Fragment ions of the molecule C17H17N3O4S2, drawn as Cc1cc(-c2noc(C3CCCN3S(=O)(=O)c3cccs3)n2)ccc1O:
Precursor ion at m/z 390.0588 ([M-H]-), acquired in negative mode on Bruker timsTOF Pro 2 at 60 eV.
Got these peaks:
strong (>30%): 146.049
medium (5-30%): 82.996 145.041
CCS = 190.8
